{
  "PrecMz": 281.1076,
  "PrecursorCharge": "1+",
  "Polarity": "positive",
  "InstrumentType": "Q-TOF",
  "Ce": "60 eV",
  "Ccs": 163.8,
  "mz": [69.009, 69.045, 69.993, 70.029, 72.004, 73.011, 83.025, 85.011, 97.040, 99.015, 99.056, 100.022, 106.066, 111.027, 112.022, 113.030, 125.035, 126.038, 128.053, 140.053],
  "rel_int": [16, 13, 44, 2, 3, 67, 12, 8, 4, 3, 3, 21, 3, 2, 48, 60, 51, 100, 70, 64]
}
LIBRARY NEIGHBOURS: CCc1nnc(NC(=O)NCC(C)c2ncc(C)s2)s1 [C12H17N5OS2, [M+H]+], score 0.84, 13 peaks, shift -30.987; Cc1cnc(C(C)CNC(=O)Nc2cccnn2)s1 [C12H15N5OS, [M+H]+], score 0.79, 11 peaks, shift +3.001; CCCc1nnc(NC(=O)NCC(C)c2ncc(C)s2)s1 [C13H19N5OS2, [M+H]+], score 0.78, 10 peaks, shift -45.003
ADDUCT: [M+H]+
FORMULA: C12H16N4O2S
SMILES: Cc1cc(NC(=O)NCC(C)c2ncc(C)s2)no1
